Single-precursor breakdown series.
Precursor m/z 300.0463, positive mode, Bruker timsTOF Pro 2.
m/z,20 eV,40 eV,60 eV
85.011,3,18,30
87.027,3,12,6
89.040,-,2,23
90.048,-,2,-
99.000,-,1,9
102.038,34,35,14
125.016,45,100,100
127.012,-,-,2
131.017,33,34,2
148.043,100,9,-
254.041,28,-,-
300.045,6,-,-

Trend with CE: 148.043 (C5H10NO2S+) dominant early, 125.016 (C7H6Cl+) dominant late.
{"adduct": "[M+H]+", "fragments": "254.041 C12H13ClNOS+; 148.043 C5H10NO2S+; 131.017 C5H7O2S+; 125.016 C7H6Cl+; 102.038 C4H8NS+; 89.040 C7H5+; 87.027 C4H7S+; 85.011 C4H5S+", "formula": "C13H14ClNO3S", "smiles": "O=C(Cc1cccc(Cl)c1)NC1(C(=O)O)CCSC1"}
